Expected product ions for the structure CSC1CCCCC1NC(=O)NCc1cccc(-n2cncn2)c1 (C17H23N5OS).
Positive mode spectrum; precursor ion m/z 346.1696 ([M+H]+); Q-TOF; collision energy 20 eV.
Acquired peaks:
81.0702:80[C6H9+] 98.0968:52[C6H12N+] 129.0738:293[C7H13S+] 146.1003:999[C7H16NS+] 158.0720:410[C9H8N3+] 172.0795:94[C8H14NOS+] 175.0985:763[C9H11N4+] 346.1708:71[C17H24N5OS+]
CCS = 178.9
